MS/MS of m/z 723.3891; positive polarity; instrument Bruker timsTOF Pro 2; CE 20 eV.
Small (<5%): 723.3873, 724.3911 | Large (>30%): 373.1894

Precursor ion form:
[2M+Na]+
Deduce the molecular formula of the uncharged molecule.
C22H26N2O2
Which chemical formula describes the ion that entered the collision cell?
C44H52N4NaO4+
Key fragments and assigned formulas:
373.1894 C22H26N2NaO2+
